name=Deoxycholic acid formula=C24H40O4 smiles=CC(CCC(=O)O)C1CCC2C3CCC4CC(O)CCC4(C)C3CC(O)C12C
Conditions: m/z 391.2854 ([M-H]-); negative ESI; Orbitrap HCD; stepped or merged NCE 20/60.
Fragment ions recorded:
```
1) 69.0341 = 3 C4H5O-
2) 327.2679 = 7 C23H35O-
3) 343.2630 = 10 C23H35O2-
4) 345.2786 = 12 C23H37O2-
5) 347.2939 = 2 C23H39O2-
6) 355.2632 = 3 C24H35O2-
7) 391.2839 = 100 C24H39O4-
```
